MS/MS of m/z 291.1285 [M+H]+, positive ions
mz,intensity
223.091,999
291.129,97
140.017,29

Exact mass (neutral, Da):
290.1201
Elemental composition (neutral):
C14H18N4OS
Top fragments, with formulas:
223.091 C11H15N2OS+
What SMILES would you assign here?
CCc1ncc(C(=O)N2CCCC2Cn2cccn2)s1
Instrument:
Bruker timsTOF Pro 2
Energy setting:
20 eV
